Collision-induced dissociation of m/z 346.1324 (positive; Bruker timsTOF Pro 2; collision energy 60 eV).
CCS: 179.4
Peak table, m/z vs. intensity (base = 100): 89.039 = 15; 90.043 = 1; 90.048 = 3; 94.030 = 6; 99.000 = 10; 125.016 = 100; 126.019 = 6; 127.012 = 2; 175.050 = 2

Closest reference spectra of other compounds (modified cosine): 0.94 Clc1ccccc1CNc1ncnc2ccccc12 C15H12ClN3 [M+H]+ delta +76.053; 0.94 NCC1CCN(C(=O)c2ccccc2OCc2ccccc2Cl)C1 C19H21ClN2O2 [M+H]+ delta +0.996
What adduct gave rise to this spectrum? [M+H]+
Neutral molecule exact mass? 345.1244
Formula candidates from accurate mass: C12H24FNO7S (-1.8 ppm), C18H20ClN3O2 (+2.1 ppm), C11H19N7O4S (+9.3 ppm), C8H24ClN9S2 (-9.7 ppm); 67 CHNOPSFCl formulas within 10 ppm
Which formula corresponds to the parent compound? C18H20ClN3O2
Structure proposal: O=C(c1cccc(=O)[nH]1)N1CCCN(Cc2ccc(Cl)cc2)CC1
